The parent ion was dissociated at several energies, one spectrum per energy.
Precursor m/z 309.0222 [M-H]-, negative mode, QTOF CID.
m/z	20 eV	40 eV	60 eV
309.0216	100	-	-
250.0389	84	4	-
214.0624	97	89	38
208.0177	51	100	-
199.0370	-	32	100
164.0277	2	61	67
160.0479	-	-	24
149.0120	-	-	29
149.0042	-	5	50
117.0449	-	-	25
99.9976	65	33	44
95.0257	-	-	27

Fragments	208.0177 C10H7ClNO2-; 164.0277 C9H7ClN-; 149.0042 C8H4ClN-; 99.9976 C2H2N3S-; 95.0257 C4H3N2O-
Formula	C12H11ClN4O2S
Smiles	CC(NC(=O)c1ccccc1Cl)C(=O)Nc1nncs1
